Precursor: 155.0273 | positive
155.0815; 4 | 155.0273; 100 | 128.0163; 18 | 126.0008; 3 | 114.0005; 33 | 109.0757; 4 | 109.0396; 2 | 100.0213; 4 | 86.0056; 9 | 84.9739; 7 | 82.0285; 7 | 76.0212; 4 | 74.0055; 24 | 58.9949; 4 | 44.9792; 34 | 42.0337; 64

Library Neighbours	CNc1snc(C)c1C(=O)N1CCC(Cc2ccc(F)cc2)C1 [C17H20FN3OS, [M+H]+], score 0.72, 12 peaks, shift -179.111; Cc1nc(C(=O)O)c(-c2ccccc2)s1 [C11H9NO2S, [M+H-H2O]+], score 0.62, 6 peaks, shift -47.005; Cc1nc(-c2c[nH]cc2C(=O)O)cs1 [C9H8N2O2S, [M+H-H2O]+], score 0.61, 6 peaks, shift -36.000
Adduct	[M+H-H2O]+
Formula	C6H8N2O2S
Fragments	128.0163 C5H6NOS+, 114.0005 C4H4NOS+, 86.0056 C3H4NS+
Smiles	CNc1snc(C)c1C(=O)O
Instrument	Orbitrap ID-X, MSn scans merged into one pseudo-MS2
Collision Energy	merged NCE 20/30/40/60
